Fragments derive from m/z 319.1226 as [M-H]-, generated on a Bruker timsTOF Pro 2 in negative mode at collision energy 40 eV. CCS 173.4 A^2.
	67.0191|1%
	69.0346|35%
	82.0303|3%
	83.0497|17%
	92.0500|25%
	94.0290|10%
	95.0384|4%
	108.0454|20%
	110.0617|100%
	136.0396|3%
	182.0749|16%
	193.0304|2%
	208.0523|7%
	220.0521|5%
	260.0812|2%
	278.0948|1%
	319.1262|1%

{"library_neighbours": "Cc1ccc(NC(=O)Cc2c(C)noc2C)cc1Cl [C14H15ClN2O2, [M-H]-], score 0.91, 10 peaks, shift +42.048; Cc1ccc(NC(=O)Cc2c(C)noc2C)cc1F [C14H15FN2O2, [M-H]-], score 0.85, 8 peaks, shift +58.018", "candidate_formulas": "C17H21ClN2O2 (+2.3 ppm), C13H14F2N8 (-3.4 ppm), C10H23F3N4S2 (-5.5 ppm), C14H25ClN2O2S (-8.3 ppm), C14H22ClF5 (-9.8 ppm); 49 CHNOPSFCl formulas within 10 ppm", "formula": "C17H21ClN2O2", "fragments": "208.0523 C11H11ClNO-, 182.0749 C10H13ClN-, 110.0617 C6H8NO-, 108.0454 C6H6NO-, 94.0290 C5H4NO-, 92.0500 C6H6N-", "groups": "amide, benzene ring, aryl chloride", "smiles": "N(C(=O)Cc1c(C)noc1C)c1c(CC)ccc(Cl)c1CC"}
